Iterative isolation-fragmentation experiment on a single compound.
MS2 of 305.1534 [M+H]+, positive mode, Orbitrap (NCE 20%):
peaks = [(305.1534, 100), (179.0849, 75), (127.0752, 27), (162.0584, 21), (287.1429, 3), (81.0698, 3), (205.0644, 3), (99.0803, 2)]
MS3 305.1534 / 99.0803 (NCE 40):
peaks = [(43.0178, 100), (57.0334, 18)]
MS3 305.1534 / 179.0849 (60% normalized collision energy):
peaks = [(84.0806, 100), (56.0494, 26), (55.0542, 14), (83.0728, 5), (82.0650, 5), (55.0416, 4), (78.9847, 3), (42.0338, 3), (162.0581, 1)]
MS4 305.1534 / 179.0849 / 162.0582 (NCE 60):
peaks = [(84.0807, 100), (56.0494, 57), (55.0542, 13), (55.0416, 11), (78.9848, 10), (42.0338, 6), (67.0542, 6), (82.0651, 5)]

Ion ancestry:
C13H25N2O4S+, minus C7H14N2O3S gives C6H11O+
C13H25N2O4S+, minus C7H10O2 gives C6H15N2O2S+, minus H3N gives C6H12NO2S+
Formula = C13H24N2O4S
Smiles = CC1CC(C(=O)NC2CCCN(S(C)(=O)=O)C2)CCO1
